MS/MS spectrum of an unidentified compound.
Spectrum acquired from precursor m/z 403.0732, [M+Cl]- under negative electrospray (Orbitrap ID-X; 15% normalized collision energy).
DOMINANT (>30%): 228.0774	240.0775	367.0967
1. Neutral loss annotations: ClH (hydrogen chloride) to 367.0967
2. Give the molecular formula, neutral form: C19H17ClN4O2
3. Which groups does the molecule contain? amide; lactam; benzene ring; imidazole; aryl chloride
4. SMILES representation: O=C(NCc1nc2ccccc2[nH]1)C1CC(=O)N(c2ccc(Cl)cc2)C1
